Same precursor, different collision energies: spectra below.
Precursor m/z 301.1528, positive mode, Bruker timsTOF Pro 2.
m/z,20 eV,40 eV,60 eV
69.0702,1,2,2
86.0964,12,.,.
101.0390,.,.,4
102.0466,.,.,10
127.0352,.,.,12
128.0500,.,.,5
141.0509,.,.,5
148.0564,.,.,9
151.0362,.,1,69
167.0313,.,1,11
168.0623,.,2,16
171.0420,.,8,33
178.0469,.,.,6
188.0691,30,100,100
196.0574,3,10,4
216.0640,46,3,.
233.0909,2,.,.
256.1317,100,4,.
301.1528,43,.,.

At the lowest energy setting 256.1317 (C14H17F3N+) is the base peak; at the highest, 188.0691 (C9H9F3N+) is.
adduct	[M+H]+
fragments	256.1317 C14H17F3N+; 216.0640 C10H9F3NO+; 188.0691 C9H9F3N+; 171.0420 C9H6F3+; 168.0623 C9H8F2N+; 127.0352 C7H5F2+; 86.0964 C5H12N+
formula	C15H19F3N2O
smiles	CC(NCC1CCC1)(C(N)=O)c1cccc(C(F)(F)F)c1
